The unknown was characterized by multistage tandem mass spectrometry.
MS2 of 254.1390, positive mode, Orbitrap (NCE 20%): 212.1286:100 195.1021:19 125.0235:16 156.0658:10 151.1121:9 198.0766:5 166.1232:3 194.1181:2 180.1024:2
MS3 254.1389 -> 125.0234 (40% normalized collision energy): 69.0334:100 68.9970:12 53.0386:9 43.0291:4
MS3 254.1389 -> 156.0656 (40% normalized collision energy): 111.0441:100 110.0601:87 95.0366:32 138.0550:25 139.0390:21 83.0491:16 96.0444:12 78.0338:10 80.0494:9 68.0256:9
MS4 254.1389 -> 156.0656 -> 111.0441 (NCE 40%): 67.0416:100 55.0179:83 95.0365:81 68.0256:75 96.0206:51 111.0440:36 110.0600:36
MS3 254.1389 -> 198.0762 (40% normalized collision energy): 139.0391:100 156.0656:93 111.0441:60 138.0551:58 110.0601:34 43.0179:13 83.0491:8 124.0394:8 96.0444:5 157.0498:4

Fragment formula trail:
C13H20NO4+ -(C7H15NO)-> C6H5O3+
C13H20NO4+ -(C6H10O)-> C7H10NO3+ -(CH3NO)-> C6H7O2+
C13H20NO4+ -(C4H8)-> C9H12NO4+
Question: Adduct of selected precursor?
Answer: [M+H]+
Question: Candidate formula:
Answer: C13H19NO4
Question: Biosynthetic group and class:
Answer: Polyketides; Cyclic polyketides; 2-pyrone derivatives
Question: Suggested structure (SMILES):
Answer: CCC(C)C(NC(C)=O)c1cc(OC)cc(=O)o1
Question: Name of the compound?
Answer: Campyrone A
Question: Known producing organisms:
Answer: Aspergillus niger
